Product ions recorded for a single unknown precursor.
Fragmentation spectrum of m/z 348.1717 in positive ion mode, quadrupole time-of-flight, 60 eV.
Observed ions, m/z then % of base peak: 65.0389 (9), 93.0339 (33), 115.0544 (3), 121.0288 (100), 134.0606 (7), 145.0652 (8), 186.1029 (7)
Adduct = [M+H]+
Formula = C21H21N3O2
Smiles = CC(C)Oc1ccccc1C(=O)N(C)c1ccc(-c2ccccc2)nn1
